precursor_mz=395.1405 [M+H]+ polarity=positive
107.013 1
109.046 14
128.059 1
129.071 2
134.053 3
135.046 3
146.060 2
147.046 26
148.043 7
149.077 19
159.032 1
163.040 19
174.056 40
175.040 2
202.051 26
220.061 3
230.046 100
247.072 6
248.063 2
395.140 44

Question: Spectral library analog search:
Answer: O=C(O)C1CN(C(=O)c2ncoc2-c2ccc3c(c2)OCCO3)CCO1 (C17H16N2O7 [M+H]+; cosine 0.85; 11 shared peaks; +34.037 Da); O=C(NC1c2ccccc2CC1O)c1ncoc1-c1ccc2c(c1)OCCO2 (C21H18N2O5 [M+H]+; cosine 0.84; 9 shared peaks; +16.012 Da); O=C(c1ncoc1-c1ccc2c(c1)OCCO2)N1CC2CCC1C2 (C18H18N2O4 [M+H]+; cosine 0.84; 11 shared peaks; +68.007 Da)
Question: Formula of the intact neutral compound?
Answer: C22H19FN2O4
Question: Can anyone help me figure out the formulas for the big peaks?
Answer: 247.072 C12H11N2O4+, 230.046 C12H8NO4+, 149.077 C10H10F+, 109.046 C7H6F+
Question: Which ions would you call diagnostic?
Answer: 109.046 = fluorobenzyl
Question: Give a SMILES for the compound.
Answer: O=C(NC1CC(c2ccccc2F)C1)c1ncoc1-c1ccc2c(c1)OCCO2
Question: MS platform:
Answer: Bruker timsTOF Pro 2
Question: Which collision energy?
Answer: 20/40/60 eV combined
Question: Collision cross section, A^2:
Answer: 193.6
